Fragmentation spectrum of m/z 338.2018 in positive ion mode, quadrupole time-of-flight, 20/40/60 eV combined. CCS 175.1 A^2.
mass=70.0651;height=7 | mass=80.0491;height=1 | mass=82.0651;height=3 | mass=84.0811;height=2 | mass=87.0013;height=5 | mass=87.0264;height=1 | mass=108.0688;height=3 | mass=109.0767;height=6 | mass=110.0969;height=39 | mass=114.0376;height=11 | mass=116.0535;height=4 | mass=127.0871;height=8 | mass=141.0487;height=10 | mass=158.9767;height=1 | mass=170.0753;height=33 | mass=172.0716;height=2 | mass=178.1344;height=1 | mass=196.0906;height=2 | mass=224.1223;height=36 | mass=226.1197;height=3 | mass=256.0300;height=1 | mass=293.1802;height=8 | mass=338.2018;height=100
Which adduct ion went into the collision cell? [M+H]+
Based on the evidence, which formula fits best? C16H27N5OS
Peak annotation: 224.1223 C11H18N3S+, 170.0753 C7H12N3S+, 141.0487 C6H9N2S+, 127.0871 C6H11N2O+, 110.0969 C7H12N+
Identify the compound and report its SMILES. C1CCC(C(N)=O)N1C1CCN(c2nc(C(C)(C)C)ns2)CC1
Annotated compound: 1-[1-(3-tert-butyl-1,2,4-thiadiazol-5-yl)piperidin-4-yl]pyrrolidine-2-carboxamide
